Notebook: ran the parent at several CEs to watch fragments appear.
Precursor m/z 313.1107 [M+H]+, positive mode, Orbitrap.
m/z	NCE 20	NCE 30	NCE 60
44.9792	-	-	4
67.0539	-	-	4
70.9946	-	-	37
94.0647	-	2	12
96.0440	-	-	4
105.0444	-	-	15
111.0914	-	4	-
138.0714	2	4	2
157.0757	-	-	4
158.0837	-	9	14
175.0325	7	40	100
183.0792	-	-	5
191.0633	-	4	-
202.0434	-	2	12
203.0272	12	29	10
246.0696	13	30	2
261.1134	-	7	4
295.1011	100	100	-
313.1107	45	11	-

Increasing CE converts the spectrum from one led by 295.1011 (C16H15N4S+) to one led by 175.0325 (C9H7N2S+).
1. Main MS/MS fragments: 295.1011 C16H15N4S+; 246.0696 C12H12N3OS+; 203.0272 C10H7N2OS+; 202.0434 C10H8N3S+; 175.0325 C9H7N2S+; 94.0647 C6H8N+
2. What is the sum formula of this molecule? C16H16N4OS
3. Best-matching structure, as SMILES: O=C(Cc1csc(-c2ccccn2)n1)NCCn1cccc1
